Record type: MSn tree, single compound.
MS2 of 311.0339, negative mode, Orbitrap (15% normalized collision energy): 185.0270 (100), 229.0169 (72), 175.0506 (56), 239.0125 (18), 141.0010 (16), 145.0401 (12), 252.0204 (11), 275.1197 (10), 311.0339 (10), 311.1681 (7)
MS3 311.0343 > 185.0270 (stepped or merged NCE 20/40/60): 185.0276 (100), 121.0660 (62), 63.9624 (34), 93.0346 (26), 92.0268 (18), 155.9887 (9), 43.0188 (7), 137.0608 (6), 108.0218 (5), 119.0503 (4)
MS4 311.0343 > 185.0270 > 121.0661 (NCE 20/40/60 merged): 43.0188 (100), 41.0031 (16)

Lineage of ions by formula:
C12H11N2O6S- -(C4H2N2O3)-> C8H9O3S- -(O2S)-> C8H9O-
{"adduct": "[M-H]-", "formula": "C12H12N2O6S", "smiles": "S(=O)(=O)(Nc1cnoc1)c1ccc(OCC)c(C(=O)O)c1"}
